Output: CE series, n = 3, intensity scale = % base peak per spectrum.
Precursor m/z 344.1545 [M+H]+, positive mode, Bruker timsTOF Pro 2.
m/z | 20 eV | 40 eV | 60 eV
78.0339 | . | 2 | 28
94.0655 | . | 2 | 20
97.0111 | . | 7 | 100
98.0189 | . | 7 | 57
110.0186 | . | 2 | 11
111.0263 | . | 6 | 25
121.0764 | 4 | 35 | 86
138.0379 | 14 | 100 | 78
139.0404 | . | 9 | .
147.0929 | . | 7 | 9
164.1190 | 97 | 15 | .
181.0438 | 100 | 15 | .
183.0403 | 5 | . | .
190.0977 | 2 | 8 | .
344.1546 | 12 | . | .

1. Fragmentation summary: 181.0438 C8H9N2OS+, 164.1190 C9H14N3+, 138.0379 C7H8NS+, 121.0764 C7H9N2+, 110.0186 C6H6S+, 78.0339 C5H4N+
2. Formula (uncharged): C17H21N5OS
3. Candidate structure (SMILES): c1(C2CC2)csc(CNC(=O)N2CCN(c3ccccn3)CC2)n1
